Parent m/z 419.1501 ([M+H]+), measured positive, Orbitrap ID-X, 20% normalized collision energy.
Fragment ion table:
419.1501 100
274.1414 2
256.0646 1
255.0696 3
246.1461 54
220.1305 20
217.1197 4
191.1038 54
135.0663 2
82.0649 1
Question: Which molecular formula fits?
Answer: C18H20ClFN8O
Question: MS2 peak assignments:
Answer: 246.1461 C11H16N7+, 220.1305 C9H14N7+, 191.1038 C8H11N6+
Question: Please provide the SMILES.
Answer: C1CN(CC(=O)Nc2ccc(F)c(Cl)c2)CCN1c1ncnc2c1nnn2CC
